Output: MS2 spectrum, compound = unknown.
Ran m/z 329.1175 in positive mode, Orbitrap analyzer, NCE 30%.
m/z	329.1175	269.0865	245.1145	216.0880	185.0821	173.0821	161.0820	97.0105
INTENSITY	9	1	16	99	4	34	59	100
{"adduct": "[M+H]+", "formula": "C15H16N6OS", "smiles": "Cn1nc(-c2cnccn2)cc1CNC(=O)NCc1cccs1"}
